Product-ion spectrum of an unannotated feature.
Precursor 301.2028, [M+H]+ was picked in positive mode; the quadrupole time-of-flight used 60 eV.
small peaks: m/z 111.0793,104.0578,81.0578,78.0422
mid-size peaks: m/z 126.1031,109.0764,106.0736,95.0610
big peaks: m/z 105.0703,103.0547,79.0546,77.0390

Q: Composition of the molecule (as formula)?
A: C17H24N4O
Q: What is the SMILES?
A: O=C(CN(C)C(C)c1ccccc1)Nc1c(C)nn(C)c1C
Q: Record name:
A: 2-[methyl(1-phenylethyl)amino]-N-(1,3,5-trimethyl-1H-pyrazol-4-yl)acetamide
